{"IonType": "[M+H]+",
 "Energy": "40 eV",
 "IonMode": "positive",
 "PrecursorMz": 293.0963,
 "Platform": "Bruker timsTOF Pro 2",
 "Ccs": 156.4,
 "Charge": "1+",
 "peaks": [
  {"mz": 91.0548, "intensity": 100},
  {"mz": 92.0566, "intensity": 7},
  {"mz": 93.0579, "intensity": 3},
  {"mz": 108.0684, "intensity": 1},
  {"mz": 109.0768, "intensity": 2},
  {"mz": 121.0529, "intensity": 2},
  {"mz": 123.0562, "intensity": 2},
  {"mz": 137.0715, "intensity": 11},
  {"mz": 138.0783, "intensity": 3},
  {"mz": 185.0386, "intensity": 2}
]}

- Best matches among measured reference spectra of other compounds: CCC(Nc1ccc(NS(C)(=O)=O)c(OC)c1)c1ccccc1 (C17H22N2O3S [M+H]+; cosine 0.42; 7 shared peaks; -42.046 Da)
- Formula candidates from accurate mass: C9H19F2O6P (+1.0 ppm), C14H16N2O3S (+2.9 ppm), C17H12F4 (+5.2 ppm); 47 CHNOPSFCl formulas within 10 ppm
- From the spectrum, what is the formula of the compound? C14H16N2O3S
- Class-specific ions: 91.0548 = benzyl/tropylium
- What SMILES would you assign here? COc1ccc(C)nc1NS(=O)(=O)Cc1ccccc1
